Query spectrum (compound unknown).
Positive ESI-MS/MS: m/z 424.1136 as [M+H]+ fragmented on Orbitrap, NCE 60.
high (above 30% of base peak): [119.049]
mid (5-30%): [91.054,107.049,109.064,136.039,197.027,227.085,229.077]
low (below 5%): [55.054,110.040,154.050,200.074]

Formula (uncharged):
C22H18FN3O3S
Annotated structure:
Cc1ccc(S(C)(=O)=O)cc1C(=O)Nc1ccc(-c2nc3c(F)cccc3[nH]2)cc1
